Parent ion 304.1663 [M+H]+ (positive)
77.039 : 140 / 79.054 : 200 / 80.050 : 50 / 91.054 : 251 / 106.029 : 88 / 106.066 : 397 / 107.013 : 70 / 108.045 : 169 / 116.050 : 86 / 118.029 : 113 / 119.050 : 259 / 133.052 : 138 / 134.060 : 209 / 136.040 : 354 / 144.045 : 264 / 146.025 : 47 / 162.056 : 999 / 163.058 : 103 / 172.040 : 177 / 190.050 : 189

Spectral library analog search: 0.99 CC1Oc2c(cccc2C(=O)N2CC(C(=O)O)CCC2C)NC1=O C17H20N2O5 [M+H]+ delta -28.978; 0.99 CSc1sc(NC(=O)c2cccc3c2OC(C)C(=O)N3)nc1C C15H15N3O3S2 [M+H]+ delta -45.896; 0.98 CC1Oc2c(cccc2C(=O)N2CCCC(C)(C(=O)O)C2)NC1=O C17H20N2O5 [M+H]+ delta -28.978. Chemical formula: C16H21N3O3. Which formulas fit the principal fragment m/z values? 162.056 C9H8NO2+; 144.045 C9H6NO+; 136.040 C7H6NO2+; 134.060 C8H8NO+; 119.050 C8H7O+; 106.066 C7H8N+; 91.054 C7H7+; 79.054 C6H7+. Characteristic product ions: 77.039 = phenyl. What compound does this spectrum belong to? 2-methyl-8-[3-(methylamino)piperidine-1-carbonyl]-3,4-dihydro-2H-1,4-benzoxazin-3-one. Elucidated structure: CNC1CCCN(C(=O)c2cccc3c2OC(C)C(=O)N3)C1. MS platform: Bruker timsTOF Pro 2. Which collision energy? 60 eV. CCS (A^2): 170.8.
